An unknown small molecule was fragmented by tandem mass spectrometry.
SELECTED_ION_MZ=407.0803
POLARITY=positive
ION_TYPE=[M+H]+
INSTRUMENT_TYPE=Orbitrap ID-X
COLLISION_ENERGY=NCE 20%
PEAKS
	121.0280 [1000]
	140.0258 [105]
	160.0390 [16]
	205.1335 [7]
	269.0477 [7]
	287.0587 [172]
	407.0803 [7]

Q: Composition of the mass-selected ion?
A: C22H16ClN2O4+
Q: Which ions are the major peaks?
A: 287.0587 C15H12ClN2O2+, 140.0258 C7H7ClN+, 121.0280 C7H5O2+
Q: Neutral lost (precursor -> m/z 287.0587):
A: C7H4O2
Q: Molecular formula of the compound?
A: C22H15ClN2O4
Q: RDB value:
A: 16
Q: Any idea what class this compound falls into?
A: Benzene and substituted derivatives / Anilides
Q: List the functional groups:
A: amide; imide; phenol; benzene ring; aryl chloride
Q: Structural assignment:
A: O=C(Nc1ccc(Cl)cc1CN1C(=O)c2ccccc2C1=O)c1ccccc1O
Q: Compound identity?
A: CPPHA
